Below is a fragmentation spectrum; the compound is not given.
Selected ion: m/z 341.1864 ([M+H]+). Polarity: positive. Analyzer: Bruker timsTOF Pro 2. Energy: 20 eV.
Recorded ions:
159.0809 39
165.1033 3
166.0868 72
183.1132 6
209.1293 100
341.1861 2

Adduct [M+H]+ -> M = 341.1864 - 1.0073 = 340.1791 Da
Accurate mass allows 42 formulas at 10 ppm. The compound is C20H24N2O3 (+1.3 ppm, 10 rings plus double bonds).
The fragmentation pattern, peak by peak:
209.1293 C11H17N2O2+, loss of C9H8O
183.1132 C9H15N2O2+, loss of C11H10O
166.0868 C9H12NO2+, loss of C11H13NO
159.0809 C11H11O+, loss of C9H14N2O2
The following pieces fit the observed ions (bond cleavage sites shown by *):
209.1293 *C(C)NC(=O)N1CC2CC3CC2C1C3O
183.1132 *NC(=O)N1CC2CC3CC2C1C3O
166.0868 *C(=O)N1CC2CC3CC2C1C3O
159.0809 *C(C)c1oc2ccccc2c1C
Result: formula C20H24N2O3, SMILES Cc1c(C(C)NC(=O)N2CC3CC4CC3C2C4O)oc2ccccc12
